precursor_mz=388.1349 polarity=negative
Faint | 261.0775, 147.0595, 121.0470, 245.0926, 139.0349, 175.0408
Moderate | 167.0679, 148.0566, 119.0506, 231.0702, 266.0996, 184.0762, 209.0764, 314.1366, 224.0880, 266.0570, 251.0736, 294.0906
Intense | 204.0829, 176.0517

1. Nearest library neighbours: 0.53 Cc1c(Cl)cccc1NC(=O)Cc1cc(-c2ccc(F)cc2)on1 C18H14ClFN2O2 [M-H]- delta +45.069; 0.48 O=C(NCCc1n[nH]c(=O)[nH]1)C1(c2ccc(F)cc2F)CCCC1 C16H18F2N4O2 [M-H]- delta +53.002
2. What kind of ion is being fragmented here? [M-H]-
3. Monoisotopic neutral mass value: 389.1439
4. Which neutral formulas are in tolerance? C21H21F2NO4 (-4.3 ppm), C15H29ClFNO5S (-4.4 ppm), C15H27F3NO3PS (+5.2 ppm), C20H24FN3S2 (+6.7 ppm); 110 CHNOPSFCl formulas within 10 ppm
5. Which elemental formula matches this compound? C21H21F2NO4
6. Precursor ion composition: C21H20F2NO4-
7. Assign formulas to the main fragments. 184.0762 C12H10NO-, 147.0595 C10H8F-, 139.0349 C8H5F2-, 119.0506 C8H7O-
8. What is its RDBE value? 11
9. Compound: 2-[4-({1-[1-(2,6-difluorophenyl)cyclobutyl]-N-methylformamido}methyl)phenoxy]acetic acid
10. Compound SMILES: CN(Cc1ccc(OCC(=O)O)cc1)C(=O)C1(c2c(F)cccc2F)CCC1
11. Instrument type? Bruker timsTOF Pro 2
12. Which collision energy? 40 eV
13. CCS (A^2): 185.1
